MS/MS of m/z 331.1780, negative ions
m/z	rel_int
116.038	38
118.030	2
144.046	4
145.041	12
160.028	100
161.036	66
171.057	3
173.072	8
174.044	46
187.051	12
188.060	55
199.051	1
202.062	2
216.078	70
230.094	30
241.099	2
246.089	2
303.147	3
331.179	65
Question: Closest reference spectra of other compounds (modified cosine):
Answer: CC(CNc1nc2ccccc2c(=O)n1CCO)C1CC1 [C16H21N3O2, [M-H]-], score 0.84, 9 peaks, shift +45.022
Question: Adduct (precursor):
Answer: [M-H]-
Question: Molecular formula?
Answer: C17H24N4O3
Question: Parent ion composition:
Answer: C17H23N4O3-
Question: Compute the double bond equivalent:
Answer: 8
Question: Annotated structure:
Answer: CCN(CC)C(=O)CN(C)c1nc2ccccc2c(=O)n1CCO
Question: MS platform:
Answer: Bruker timsTOF Pro 2
Question: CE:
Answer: 40 eV
Question: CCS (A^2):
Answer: 174.6
